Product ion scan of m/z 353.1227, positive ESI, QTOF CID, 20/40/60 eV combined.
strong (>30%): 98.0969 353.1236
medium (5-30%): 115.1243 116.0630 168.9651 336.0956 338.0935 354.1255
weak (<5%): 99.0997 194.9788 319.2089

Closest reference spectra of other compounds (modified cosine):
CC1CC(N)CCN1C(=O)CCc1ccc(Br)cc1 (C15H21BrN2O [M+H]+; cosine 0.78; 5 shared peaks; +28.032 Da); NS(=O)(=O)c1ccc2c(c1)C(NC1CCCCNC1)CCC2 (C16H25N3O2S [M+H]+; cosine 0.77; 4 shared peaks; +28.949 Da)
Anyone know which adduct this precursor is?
[M+H]+
Uncharged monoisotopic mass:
352.1150
Which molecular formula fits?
C17H25BrN2O
Can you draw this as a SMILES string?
CC1CC(N)CCN1C(=O)CCCCc1ccc(Br)cc1
